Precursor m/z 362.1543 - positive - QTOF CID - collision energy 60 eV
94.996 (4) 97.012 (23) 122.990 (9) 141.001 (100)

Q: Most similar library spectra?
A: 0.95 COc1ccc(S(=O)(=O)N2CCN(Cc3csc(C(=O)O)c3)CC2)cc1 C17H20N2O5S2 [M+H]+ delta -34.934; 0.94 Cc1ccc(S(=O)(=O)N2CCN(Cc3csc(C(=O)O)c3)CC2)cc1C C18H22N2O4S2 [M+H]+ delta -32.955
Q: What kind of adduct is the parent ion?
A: [M+H]+
Q: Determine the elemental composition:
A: C18H23N3O3S
Q: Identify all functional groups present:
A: carboxylic acid, tertiary amine, piperidine, thiophene
Q: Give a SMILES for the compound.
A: O=C(O)c1cc(CN2CCC(Cc3nc(C4CCC4)no3)CC2)cs1
